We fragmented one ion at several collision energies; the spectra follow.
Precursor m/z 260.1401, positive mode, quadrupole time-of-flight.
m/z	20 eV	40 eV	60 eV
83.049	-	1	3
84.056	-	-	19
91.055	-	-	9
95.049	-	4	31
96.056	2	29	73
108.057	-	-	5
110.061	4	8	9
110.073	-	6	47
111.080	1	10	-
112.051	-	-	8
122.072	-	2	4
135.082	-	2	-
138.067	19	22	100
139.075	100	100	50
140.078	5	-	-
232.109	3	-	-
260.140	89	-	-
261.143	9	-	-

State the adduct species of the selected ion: [M+H]+
Major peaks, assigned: 138.067 C6H8N3O+, 110.073 C5H8N3+, 96.056 C4H6N3+, 95.049 C6H7O+, 84.056 C3H6N3+
Write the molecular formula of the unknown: C14H17N3O2
Any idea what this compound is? 3-[(2-ethylphenoxy)methyl]-5H,6H,8H-[1,2,4]triazolo[3,4-c][1,4]oxazine
Enter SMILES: CCc1ccccc1OCc1nnc2n1CCOC2
